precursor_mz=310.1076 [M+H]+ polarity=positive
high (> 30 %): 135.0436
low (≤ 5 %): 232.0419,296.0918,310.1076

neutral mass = 309.1001
formula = C18H15NO4
diagnostic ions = 135.0436 = methylenedioxybenzyl or methoxybenzoyl
groups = ester, methoxy, benzene ring, pyridine
smiles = COc1ccc(C(=O)Oc2cc(=O)n(C)c3ccccc23)cc1
name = 1-methyl-2-oxo-1,2-dihydro-4-quinolinyl 4-methoxybenzoate
instrument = Orbitrap ID-X
collision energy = NCE 20%
